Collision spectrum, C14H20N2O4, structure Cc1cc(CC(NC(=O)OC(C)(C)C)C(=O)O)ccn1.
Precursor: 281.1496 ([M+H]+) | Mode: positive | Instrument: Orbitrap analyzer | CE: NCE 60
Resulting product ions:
#1 94.065=3 = C6H8N+
#2 107.073=40 = C7H9N+
#3 108.081=16 = C7H10N+
#4 118.066=19 = C8H8N+
#5 120.081=8 = C8H10N+
#6 135.092=2 = C8H11N2+
#7 164.071=100 = C9H10NO2+
